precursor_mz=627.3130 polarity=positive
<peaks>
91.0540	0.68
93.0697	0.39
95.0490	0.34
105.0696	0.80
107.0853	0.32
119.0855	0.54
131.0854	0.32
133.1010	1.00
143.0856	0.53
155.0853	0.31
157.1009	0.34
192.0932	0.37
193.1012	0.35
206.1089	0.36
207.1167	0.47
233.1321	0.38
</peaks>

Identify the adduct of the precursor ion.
[M+Na]+
Candidate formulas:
C33H48O10 (-1.6 ppm), C24H48Cl2F6N6 (+2.7 ppm), C31H49N4O4PS (+4.2 ppm), C29H53Cl2F3N2OS (+5.0 ppm); 192 CHNOPSFCl formulas within 5 ppm
What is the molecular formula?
C33H48O10
Natural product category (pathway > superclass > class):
Terpenoids / Diterpenoids
Which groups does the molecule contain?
ester
SMILES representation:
C=C1C(OC(C)=O)CCC2(C)C(OC(C)=O)C(OC(C)=O)C3=C(C)CC(OC(=O)C(C)CC)C(C(OC(C)=O)C12)C3(C)C
Instrument:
Orbitrap ID-X
CE:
NCE 60
